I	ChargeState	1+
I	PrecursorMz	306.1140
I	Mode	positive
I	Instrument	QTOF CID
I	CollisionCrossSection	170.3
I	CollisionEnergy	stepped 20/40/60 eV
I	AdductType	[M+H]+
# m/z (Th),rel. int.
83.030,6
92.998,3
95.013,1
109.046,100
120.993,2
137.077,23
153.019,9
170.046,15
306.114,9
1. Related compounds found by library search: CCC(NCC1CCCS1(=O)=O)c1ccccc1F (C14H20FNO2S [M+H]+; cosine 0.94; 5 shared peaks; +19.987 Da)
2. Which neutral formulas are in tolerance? C16H16FNO4 (+1.3 ppm), C13H17F2NO5 (-2.5 ppm), C17H12FN5 (-3.1 ppm), C7H21FN5O3PS (-6.4 ppm); 44 CHNOPSFCl formulas within 10 ppm
3. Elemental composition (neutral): C16H16FNO4
4. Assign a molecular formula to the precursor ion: C16H17FNO4+
5. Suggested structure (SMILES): c1c(C(=O)OC)coc1C(=O)NC(C)Cc1ccc(F)cc1
6. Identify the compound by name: methyl 5-{[1-(4-fluorophenyl)propan-2-yl]carbamoyl}furan-3-carboxylate
